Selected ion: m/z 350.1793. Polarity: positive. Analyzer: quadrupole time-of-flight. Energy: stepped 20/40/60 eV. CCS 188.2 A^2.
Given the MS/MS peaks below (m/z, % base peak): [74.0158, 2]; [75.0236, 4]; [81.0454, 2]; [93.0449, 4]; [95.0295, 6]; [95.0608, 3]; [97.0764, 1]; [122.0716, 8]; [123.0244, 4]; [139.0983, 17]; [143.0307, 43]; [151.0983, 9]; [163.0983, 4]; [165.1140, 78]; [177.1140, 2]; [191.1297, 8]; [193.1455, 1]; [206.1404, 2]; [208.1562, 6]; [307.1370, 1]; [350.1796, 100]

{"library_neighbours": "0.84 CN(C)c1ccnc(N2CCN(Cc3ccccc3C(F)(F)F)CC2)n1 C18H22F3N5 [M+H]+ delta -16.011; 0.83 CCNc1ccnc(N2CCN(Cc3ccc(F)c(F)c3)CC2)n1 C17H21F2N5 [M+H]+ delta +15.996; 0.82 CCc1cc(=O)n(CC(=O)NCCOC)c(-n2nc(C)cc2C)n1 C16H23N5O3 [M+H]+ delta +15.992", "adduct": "[M+H]+", "candidate_formulas": "C9H23ClF3N9 (+0.9 ppm), C17H21F2N5O (+1.7 ppm), C15H26F2N3O2P (-3.0 ppm); 39 CHNOPSFCl formulas within 10 ppm", "formula": "C17H21F2N5O", "rdbe": "9", "smiles": "CN(C)c1nccc(N2CCN(Cc3cc(F)c(O)c(F)c3)CC2)n1", "name": "4-({4-[2-(dimethylamino)pyrimidin-4-yl]piperazin-1-yl}methyl)-2,6-difluorophenol"}
